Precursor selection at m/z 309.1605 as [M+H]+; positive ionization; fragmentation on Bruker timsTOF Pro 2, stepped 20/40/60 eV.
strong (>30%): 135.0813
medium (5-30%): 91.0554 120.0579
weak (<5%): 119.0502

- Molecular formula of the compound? C19H20N2O2
- Proposed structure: N(Cc1ccc(OC)c(C)c1)C(=O)NCC#Cc1ccccc1
